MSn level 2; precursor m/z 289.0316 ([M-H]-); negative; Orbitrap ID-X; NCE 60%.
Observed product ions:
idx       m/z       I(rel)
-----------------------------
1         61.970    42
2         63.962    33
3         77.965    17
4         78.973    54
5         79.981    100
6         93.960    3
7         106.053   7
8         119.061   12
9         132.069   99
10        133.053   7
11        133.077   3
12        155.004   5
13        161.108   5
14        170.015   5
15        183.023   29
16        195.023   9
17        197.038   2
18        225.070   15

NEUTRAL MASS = 290.0395
CANDIDATE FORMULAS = C10H14N2O4S2 (-2.1 ppm), C18H7FO3 (+3.3 ppm), C9H12FN4O2PS (-4.8 ppm); 33 CHNOPSFCl formulas within 5 ppm
FORMULA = C10H14N2O4S2
SMILES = NS(=O)(=O)c1ccc(N2CCCCS2(=O)=O)cc1
NAME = sultiame
